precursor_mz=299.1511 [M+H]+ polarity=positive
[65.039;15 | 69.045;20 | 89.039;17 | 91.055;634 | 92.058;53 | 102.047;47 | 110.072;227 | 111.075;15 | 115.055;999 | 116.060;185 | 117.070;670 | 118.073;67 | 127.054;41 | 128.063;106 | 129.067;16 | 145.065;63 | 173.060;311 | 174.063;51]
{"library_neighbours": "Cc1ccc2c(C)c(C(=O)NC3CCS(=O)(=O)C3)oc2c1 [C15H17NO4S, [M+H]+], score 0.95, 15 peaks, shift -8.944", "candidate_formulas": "C9H18N10S (+0.5 ppm), C16H18N4O2 (+2.8 ppm), C14H28Cl2O2 (-9.4 ppm), C9H23FN6S2 (+9.6 ppm); 28 CHNOPSFCl formulas within 10 ppm", "formula": "C16H18N4O2", "fragments": "173.060 C11H9O2+, 117.070 C9H9+, 115.055 C9H7+", "smiles": "Cc1nc(CCNC(=O)c2oc3c(C)cccc3c2C)n[nH]1", "name": "3,7-dimethyl-N-[2-(5-methyl-1H-1,2,4-triazol-3-yl)ethyl]-1-benzofuran-2-carboxamide", "instrument": "Bruker timsTOF Pro 2", "collision_energy": "60 eV", "ccs": "176.6"}
